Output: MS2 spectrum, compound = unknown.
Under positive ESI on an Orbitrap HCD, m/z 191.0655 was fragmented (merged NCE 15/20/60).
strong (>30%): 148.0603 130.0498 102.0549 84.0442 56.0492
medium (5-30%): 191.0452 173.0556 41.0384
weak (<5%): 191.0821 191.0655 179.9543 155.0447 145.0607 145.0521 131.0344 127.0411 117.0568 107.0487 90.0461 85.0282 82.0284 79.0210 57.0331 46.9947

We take [M+H]+, so the intact neutral weighs 191.0655 - 1.0073 = 190.0582 Da.
5 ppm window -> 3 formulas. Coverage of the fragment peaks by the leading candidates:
C9H15ClS -0.4 ppm, 3%
C7H11FN2OS +3.2 ppm, 42%
C6H10N2O5 -3.9 ppm, 97%
With C6H10N2O5, the peak at m/z 130.0498 becomes C5H8NO3+; with C7H11FN2OS it stays unassigned.
Fragment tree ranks C6H10N2O5 first (-3.9 ppm, RDBE 3).
Subformula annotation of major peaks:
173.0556 C6H9N2O4+, loss of water (H2O)
148.0603 C5H10NO4+, loss of isocyanic acid (CHNO)
145.0607 C5H9N2O3+, loss of formic acid (or H2O + CO) (CH2O2)
130.0498 C5H8NO3+, loss of CH3NO2
102.0549 C4H8NO2+, loss of C2H3NO3
84.0442 C4H6NO+, loss of C2H5NO4
56.0492 C3H6N+, loss of C3H5NO5
41.0384 C3H5+, loss of C3H6N2O5
Interpreted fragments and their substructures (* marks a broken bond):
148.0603 *NC(CCC(=O)O)C(=O)O
The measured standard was Carglumic acid (C6H10N2O5), SMILES NC(=O)NC(CCC(=O)O)C(=O)O.
What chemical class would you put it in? Amino acids, peptides, and analogues
